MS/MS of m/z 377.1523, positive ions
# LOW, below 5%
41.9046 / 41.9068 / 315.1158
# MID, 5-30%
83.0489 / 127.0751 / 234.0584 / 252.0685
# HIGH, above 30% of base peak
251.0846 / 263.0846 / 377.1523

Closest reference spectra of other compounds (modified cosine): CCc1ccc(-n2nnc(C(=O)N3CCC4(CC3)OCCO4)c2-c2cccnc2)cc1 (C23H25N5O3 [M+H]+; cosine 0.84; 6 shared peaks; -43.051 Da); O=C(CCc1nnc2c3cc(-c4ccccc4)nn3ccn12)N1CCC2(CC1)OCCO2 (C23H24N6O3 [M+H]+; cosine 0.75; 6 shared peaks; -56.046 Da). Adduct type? [M+H]+. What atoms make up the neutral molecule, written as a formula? C19H24N2O4S. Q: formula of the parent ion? C19H25N2O4S+. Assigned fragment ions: 263.0846 C13H15N2O2S+, 251.0846 C12H15N2O2S+, 234.0584 C12H12NO2S+, 127.0751 C7H11O2+, 83.0489 C5H7O+. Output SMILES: CCCn1ccc2sc(C)c(C(=O)N3CCC4(CC3)OCCO4)c2c1=O. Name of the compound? 3-{1,4-DIOXA-8-AZASPIRO[4.5]DECANE-8-CARBONYL}-2-METHYL-5-PROPYL-4H,5H-THIENO[3,2-C]PYRIDIN-4-ONE. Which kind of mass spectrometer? Orbitrap ID-X. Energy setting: 20% (normalized).
